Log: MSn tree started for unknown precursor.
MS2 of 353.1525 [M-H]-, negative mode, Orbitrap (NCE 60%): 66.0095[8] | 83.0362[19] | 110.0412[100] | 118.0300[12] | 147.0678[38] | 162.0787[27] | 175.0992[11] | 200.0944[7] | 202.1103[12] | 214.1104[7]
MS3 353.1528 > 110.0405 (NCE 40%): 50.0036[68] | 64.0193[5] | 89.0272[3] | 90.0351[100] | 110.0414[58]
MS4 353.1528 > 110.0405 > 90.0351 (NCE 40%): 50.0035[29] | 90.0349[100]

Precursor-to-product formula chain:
C18H18FN6O- -(C12H13N5O)-> C6H5FN- -(FH)-> C6H4N-
formula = C18H19FN6O
name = 3-({5-ethyl-[1,2,4]triazolo[1,5-a]pyrimidin-7-yl}amino)-1-(2-fluorophenyl)piperidin-2-one
smiles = CCc1cc(NC2CCCN(c3ccccc3F)C2=O)n2ncnc2n1
